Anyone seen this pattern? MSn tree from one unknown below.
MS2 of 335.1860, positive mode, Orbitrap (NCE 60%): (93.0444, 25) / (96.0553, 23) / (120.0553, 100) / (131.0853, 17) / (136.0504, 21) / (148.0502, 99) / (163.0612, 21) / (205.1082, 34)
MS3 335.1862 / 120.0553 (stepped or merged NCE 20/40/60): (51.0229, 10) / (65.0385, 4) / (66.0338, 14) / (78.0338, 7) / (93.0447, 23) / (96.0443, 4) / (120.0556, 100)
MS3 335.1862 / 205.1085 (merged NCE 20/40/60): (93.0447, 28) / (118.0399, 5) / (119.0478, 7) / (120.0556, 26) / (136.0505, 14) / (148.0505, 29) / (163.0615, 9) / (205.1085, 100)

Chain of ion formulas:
C20H23N4O+, minus C14H17NO gives C6H6N3+
C20H23N4O+, minus C10H10 gives C10H13N4O+
Q: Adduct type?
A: [M+H]+
Q: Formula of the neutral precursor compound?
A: C20H22N4O
Q: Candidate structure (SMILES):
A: CCCN(C(=O)c1ccc2nncn2c1)C1CCc2ccccc2C1
Q: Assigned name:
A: N-propyl-N-(1,2,3,4-tetrahydronaphthalen-2-yl)-[1,2,4]triazolo[4,3-a]pyridine-6-carboxamide
